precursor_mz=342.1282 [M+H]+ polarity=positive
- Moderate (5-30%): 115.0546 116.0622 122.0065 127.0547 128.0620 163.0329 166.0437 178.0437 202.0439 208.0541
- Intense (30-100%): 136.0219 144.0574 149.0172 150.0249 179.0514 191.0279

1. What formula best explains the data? C18H19N3O2S
2. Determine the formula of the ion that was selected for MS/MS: C18H20N3O2S+
3. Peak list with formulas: 191.0279 C9H7N2OS+, 150.0249 C7H6N2S+, 149.0172 C7H5N2S+
4. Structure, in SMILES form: COc1cccc(C2CC(O)CN2c2ncnc3scc(C)c23)c1
5. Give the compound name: 5-(3-methoxyphenyl)-1-{5-methylthieno[2,3-d]pyrimidin-4-yl}pyrrolidin-3-ol
6. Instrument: Bruker timsTOF Pro 2
7. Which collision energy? 60 eV
8. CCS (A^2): 180.0
